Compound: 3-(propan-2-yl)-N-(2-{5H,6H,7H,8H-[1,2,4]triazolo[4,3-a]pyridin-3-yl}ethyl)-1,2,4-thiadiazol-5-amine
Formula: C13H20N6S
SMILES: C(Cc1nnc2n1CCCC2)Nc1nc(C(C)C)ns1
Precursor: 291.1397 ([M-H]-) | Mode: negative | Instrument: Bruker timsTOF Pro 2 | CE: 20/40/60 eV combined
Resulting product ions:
   peak_mz  abundance
  108.0557         18
  134.0715          3
  136.0880         23
  142.0426          3
  190.1096        100
  291.1400         81
Ion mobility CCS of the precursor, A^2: 171.8
